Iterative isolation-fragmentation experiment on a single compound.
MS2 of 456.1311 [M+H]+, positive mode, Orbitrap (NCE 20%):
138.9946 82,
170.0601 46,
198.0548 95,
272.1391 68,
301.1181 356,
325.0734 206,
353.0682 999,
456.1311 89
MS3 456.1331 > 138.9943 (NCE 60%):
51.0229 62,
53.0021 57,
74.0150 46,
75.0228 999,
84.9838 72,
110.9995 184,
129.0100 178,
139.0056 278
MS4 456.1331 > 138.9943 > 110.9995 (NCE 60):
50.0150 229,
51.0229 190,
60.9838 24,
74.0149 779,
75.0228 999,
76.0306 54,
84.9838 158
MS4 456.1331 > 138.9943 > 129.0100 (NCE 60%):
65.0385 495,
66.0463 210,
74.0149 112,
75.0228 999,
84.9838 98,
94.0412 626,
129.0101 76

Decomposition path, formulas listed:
C23H23ClN3O5+ -(C16H19N3O4)-> C7H4ClO+ -(CO)-> C6H4Cl+
Formula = C23H22ClN3O5
Smiles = CCC(NC(=O)C(Cc1cc(=O)[nH]c2ccccc12)NC(=O)c1ccc(Cl)cc1)C(=O)O
